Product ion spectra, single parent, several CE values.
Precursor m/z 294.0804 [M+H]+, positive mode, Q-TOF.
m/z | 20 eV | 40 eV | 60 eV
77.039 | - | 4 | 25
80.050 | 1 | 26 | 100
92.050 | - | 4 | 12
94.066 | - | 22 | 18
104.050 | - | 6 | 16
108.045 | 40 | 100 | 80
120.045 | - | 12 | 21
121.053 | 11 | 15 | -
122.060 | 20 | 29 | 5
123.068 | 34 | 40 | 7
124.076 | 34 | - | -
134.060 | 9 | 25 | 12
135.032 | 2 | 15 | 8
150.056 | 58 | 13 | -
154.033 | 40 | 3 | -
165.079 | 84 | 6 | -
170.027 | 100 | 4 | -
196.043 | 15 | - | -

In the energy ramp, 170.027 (C7H8NO2S+) starts as the base peak and 80.050 (C5H6N+) ends as it.
formula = C14H15NO4S
name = N-(2-methoxyphenyl)-2-[(2-methylfuran-3-yl)sulfinyl]acetamide
smiles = COc1ccccc1NC(=O)CS(=O)c1ccoc1C
